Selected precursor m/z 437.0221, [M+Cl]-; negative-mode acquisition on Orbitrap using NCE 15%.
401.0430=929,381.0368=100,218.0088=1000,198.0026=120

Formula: C16H16F2N2O4S2
Fragments: 401.0430 C16H15F2N2O4S2-; 381.0368 C16H14FN2O4S2-; 218.0088 C8H6F2NO2S-; 198.0026 C8H5FNO2S-
Class: Benzenoids > Benzene and substituted derivatives > Benzenesulfonamides
Smiles: NC(=O)COc1c(F)cc(SCCNS(=O)(=O)c2ccccc2)cc1F
Name: PEPA
